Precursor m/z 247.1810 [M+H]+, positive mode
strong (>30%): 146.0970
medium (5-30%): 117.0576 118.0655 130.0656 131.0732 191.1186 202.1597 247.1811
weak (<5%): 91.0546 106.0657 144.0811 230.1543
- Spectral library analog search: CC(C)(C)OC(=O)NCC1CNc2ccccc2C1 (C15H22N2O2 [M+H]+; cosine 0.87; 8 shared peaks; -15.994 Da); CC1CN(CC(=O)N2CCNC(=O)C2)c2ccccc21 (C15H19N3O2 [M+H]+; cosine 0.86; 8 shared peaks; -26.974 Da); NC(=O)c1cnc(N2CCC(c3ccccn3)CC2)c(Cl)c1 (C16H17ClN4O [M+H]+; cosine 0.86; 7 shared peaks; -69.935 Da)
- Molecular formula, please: C15H22N2O
- Major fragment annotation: 202.1597 C14H20N+; 146.0970 C10H12N+; 131.0732 C9H9N+; 130.0656 C9H8N+; 118.0655 C8H8N+
- Which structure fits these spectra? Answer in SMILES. CC(C)CN1c2ccccc2C(C(N)=O)CC1C
- Instrument: Bruker timsTOF Pro 2
- Collision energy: stepped 20/40/60 eV
- CCS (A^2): 155.2
